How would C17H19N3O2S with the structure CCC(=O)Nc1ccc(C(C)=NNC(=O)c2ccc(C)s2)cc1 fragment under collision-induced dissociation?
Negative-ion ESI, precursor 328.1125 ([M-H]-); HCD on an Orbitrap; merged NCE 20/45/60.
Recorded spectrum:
+, 0-5%: [92.050 [C6H6N-]; 173.071 [C10H9N2O-]; 174.092 [C11H12NO-]]
++, 5-30%: [41.998 [CNO-]; 97.011 [C5H5S-]; 131.061 [C8H7N2-]; 148.076 [C9H10NO-]; 187.087 [C11H11N2O-]; 189.102 [C11H13N2O-]; 230.092 [C12H12N3O2-]]
+++, 30-100%: [328.112 [C17H18N3O2S-]]
